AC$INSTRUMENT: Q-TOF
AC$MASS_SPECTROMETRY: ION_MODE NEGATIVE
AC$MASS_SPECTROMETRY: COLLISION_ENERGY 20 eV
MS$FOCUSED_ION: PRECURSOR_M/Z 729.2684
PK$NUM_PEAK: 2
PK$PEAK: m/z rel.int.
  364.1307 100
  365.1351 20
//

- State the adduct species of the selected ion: [2M-H]-
- Which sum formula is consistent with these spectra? C20H19N3O4
